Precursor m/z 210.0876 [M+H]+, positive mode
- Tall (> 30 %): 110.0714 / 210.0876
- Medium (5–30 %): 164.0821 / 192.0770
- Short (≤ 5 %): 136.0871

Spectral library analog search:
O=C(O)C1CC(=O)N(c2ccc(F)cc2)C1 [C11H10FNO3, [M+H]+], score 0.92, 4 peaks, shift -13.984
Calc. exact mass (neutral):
209.0800
Proposed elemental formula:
C9H11N3O3
Contained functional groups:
carboxylic acid; lactam; pyrazole
Assigned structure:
Cn1ccc(N2CC(C(=O)O)CC2=O)n1
Instrument:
Orbitrap ID-X
Collision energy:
NCE 20
